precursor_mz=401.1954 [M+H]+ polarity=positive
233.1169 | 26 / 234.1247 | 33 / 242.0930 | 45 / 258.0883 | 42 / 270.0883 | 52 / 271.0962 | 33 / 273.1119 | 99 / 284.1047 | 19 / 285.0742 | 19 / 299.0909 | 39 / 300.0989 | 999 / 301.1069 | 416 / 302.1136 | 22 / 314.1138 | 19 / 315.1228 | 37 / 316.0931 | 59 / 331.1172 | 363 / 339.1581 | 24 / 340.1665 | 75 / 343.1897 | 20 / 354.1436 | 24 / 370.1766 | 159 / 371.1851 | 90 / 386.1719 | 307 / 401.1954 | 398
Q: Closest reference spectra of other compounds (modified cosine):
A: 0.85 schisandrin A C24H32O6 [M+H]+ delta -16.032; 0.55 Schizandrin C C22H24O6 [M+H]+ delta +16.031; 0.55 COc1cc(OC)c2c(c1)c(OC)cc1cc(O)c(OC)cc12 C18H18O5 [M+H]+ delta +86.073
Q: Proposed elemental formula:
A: C23H28O6
Q: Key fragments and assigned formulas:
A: 331.1172 C18H19O6+; 301.1069 C17H17O5+; 300.0989 C17H16O5+
Q: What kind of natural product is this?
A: Shikimates and Phenylpropanoids > Lignans
Q: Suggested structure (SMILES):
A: COc1cc2c(c(OC)c1OC)-c1c(cc3c(c1OC)OCO3)CC(C)C(C)C2
Q: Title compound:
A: Schisandrin B
Q: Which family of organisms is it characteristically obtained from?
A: Schisandraceae
Q: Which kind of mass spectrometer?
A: Orbitrap ID-X
Q: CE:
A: 30% (normalized)
